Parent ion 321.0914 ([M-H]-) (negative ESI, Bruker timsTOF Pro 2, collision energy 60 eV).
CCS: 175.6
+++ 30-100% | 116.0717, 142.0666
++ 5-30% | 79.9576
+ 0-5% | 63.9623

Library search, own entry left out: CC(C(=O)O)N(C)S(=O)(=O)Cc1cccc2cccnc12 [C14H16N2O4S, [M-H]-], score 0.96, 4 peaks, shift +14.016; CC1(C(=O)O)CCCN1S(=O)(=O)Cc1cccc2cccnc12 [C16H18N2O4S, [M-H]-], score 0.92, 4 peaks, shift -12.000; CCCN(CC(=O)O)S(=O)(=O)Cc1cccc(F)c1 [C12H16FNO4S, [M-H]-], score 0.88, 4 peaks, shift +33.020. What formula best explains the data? C15H18N2O4S. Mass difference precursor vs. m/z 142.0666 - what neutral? C5H9NO4S. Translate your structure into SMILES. CCCN(CC(=O)O)S(=O)(=O)Cc1cccc2cccnc12.
